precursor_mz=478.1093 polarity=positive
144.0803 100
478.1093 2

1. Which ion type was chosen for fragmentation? [M+H]+
2. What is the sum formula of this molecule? C21H23N3O6S2
3. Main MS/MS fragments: 144.0803 C10H10N+
4. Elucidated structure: O=S1(=O)CC(C)C(=O)N1c1ccc(OC)c(S(=O)(=O)NCCc2c[nH]c3ccccc23)c1
5. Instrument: Orbitrap ID-X
6. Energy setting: NCE 15
